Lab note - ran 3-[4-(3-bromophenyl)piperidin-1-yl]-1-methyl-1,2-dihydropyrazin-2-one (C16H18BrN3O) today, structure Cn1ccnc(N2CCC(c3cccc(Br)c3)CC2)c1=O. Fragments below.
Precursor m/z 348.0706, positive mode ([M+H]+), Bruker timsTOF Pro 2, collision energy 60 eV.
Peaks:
# Intense (> 30 %)
138.0665 [C6H8N3O+],111.0555 [C5H7N2O+],129.0699 [C10H9+],83.0605 [C4H7N2+],116.0623 [C9H8+]
# Moderate (5–30 %)
128.0622 [C10H8+],115.0544 [C9H7+],109.0397 [C5H5N2O+],168.9655 [C7H6Br+],110.0719 [C5H8N3+],127.0546
Collision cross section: 174.4
